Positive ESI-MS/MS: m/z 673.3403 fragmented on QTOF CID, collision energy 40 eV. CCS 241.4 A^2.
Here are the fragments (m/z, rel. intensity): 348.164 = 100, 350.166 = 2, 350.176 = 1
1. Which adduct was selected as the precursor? [2M+Na]+
2. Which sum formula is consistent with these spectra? C14H23N5O4
3. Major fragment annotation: 348.164 C14H23N5NaO4+
